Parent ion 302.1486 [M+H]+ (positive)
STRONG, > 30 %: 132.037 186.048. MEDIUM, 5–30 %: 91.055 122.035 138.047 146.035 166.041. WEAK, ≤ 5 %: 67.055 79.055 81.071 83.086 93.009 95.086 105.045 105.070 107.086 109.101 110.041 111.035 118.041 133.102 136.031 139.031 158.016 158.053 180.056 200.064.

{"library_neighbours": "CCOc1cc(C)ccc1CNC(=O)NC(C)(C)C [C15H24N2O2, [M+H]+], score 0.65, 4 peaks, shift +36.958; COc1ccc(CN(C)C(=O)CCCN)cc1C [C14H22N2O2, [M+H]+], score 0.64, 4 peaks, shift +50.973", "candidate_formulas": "C9H16FN9O2 (+0.7 ppm), C9H24N3O6P (+3.5 ppm), C14H18F3N3O (+3.7 ppm), C8H20FN5O6 (+5.2 ppm), C13H26ClF2NS (-9.7 ppm); 31 CHNOPSFCl formulas within 10 ppm", "formula": "C14H18F3N3O", "rdbe": "6", "name": "2-cyclohexyl-N-[3-(trifluoromethyl)-1H-pyrazol-4-yl]cyclopropane-1-carboxamide", "smiles": "O=C(Nc1c[nH]nc1C(F)(F)F)C1CC1C1CCCCC1", "instrument": "Bruker timsTOF Pro 2", "collision_energy": "40 eV", "ccs": "172.7"}
